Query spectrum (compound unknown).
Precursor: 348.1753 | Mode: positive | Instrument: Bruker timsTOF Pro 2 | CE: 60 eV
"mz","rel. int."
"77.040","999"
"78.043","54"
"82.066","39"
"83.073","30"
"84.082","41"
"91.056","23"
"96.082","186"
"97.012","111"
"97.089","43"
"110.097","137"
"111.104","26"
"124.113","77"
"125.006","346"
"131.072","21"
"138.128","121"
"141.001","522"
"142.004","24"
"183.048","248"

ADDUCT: [M+H]+
FORMULA: C18H25N3O2S
NAME: 1-[3-(benzenesulfonyl)propyl]-2-[(1H-pyrazol-1-yl)methyl]piperidine
SMILES: O=S(=O)(CCCN1CCCCC1Cn1cccn1)c1ccccc1
